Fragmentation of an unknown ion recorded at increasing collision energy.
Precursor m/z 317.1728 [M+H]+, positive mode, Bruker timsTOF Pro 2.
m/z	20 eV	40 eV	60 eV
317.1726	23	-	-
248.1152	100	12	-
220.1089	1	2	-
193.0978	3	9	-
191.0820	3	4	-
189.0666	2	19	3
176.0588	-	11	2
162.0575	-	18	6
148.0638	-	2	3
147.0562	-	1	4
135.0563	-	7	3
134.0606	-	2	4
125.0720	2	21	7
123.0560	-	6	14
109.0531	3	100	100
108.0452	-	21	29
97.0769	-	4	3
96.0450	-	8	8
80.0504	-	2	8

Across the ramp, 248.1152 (C11H14N5O2+) is the base peak at the low end and 109.0531 (C4H5N4+) at the high end.
- Give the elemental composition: C15H20N6O2
- Best-matching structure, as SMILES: n1nn(C)c(C)c1C(=O)NCc1cc(OC2CCNC2)ccn1
- Putative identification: 1,5-dimethyl-N-{[4-(pyrrolidin-3-yloxy)pyridin-2-yl]methyl}-1H-1,2,3-triazole-4-carboxamide
